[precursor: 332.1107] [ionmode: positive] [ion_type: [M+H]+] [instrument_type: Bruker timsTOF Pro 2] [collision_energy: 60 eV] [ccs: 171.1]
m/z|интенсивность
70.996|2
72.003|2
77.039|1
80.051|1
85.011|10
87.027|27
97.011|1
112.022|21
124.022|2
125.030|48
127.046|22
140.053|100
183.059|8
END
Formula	C13H21N3O3S2
Smiles	CCc1cnc(CCNC(=O)N2CCS(=O)(=O)CC2C)s1
